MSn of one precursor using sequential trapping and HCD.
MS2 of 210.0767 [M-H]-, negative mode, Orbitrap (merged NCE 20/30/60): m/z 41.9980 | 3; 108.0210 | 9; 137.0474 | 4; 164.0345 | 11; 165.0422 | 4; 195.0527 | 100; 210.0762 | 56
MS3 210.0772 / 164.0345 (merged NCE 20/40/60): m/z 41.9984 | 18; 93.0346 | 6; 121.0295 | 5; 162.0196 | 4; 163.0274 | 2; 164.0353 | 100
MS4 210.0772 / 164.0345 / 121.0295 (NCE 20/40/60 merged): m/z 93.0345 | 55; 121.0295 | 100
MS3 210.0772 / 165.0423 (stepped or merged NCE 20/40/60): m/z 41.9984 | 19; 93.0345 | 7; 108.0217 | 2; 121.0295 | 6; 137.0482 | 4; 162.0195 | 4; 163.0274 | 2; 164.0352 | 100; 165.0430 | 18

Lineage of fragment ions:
C10H12NO4-, minus C2H6O gives C8H6NO3-, minus CHNO gives C7H5O2-
C10H12NO4-, minus C2H5O gives C8H7NO3-
Chemical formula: C10H13NO4
Which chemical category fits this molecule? Benzenoids / Phenols
Suggested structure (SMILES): COc1cc(C(=O)NCCO)ccc1O
Proper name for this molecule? Bryonamide B
